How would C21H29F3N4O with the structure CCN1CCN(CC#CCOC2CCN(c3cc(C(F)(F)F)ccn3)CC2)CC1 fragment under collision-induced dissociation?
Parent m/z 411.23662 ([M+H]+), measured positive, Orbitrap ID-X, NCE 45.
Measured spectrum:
56.04939 3 C3H6N+
58.06500 10 C3H8N+
70.06493 30 C4H8N+
72.08057 15 C4H10N+
83.06017 2 C4H7N2+
84.08058 36 C5H10N+
98.08364 5 C5H10N2+
99.09149 5 C5H11N2+
108.08059 5 C7H10N+
111.09148 9 C6H11N2+
112.09930 5 C6H12N2+
113.10712 7 C6H13N2+
114.11496 2 C6H14N2+
127.12275 72 C7H15N2+
167.15413 2 C10H19N2+
175.04771 100 C7H6F3N2+
201.06334 10 C9H8F3N2+
227.07915 6 C11H10F3N2+
229.09473 57 C11H12F3N2+
411.23622 10 C21H30F3N4O+
